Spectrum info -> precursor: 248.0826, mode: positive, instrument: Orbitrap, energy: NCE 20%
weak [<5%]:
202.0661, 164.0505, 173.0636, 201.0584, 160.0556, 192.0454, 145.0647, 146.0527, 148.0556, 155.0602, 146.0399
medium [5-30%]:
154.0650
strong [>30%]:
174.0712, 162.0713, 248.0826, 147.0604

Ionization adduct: [M+H]+. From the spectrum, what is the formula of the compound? C12H10FN3O2. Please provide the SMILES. c1cc(F)cc(-n2nnc(C(=O)O)c2C2CC2)c1.
